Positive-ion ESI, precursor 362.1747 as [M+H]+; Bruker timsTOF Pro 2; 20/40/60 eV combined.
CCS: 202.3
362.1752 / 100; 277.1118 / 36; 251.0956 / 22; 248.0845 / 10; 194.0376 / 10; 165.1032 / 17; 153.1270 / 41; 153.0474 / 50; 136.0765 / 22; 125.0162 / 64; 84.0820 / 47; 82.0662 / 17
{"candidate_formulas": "C18H24ClN5O (+1.3 ppm), C13H29FNO7P (+2.4 ppm), C11H29ClN5O4P (+7.9 ppm); 61 CHNOPSFCl formulas within 10 ppm", "formula": "C18H24ClN5O", "fragments": "153.0474 C9H10Cl+, 125.0162 C7H6Cl+, 84.0820 C5H10N+", "smiles": "Cc1c(C(=O)NC(C)(C)c2cccc(Cl)c2)nnn1C1CCNCC1", "name": "N-[2-(3-chlorophenyl)propan-2-yl]-5-methyl-1-(piperidin-4-yl)-1H-1,2,3-triazole-4-carboxamide"}
